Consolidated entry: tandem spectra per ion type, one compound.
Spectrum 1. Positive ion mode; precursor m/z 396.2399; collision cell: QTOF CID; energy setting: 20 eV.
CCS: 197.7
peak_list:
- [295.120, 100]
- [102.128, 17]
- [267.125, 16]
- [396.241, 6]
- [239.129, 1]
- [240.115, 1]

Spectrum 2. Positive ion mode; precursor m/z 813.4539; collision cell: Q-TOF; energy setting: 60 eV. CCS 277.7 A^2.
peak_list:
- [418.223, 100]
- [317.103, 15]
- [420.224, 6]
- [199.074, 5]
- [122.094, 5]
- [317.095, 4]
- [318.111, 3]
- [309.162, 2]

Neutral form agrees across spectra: 395.2326 from 396.2399 as [M+H]+, 395.2323 from 813.4539 as [2M+Na]+.
1. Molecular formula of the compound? C22H29N5O2
2. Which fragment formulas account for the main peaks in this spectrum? from the [M+H]+ precursor, 295.120 C16H15N4O2+; 267.125 C15H15N4O+; 102.128 C6H16N+
3. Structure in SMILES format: CCCN(C(=O)c1ccccc1NCc1cc(-c2cnn(C)c2C)no1)C(C)C
